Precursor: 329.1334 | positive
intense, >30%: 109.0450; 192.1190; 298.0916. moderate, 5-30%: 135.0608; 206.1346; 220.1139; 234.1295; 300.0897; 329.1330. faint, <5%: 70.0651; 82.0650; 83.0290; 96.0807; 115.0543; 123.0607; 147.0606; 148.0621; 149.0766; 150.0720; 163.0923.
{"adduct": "[M+H]+", "neutral_mass": "328.1257", "candidate_formulas": "C15H21FN2O3S (+1.3 ppm), C12H20ClF3N4O (-5.0 ppm), C11H23ClFN4O2P (+9.2 ppm); 59 CHNOPSFCl formulas within 10 ppm", "formula": "C15H21FN2O3S", "neutral_losses": "CH5N (methylamine) to 298.0916", "smiles": "CNS(=O)(=O)CC(=O)N1CCC(Cc2ccccc2F)CC1", "instrument": "Bruker timsTOF Pro 2", "collision_energy": "20/40/60 eV combined", "ccs": "176.8"}
